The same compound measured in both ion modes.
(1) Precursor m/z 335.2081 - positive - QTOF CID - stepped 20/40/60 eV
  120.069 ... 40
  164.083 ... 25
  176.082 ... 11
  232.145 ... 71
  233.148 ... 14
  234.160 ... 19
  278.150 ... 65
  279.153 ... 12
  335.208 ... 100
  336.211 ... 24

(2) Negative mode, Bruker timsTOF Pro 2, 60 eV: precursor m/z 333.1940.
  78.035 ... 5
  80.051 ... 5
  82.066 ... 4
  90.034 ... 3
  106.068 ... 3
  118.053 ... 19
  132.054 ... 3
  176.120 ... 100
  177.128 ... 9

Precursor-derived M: 334.2008 from 335.2081 as [M+H]+; 334.2013 from 333.1940 as [M-H]-.
MolecularFormula: C17H26N4O3. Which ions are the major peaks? from the [M+H]+ precursor, 278.150 C14H20N3O3+; 234.160 C13H20N3O+; 232.145 C13H18N3O+; 164.083 C8H10N3O+; 120.069 C7H8N2+. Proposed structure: C(CC(C)C)(NC(=O)c1ccnc(N2CCN(C)CC2)c1)C(=O)O.
